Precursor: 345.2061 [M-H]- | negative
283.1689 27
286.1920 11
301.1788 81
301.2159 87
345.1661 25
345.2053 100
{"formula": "C21H30O4", "instrument": "Orbitrap ID-X", "collision_energy": "20% (normalized)"}
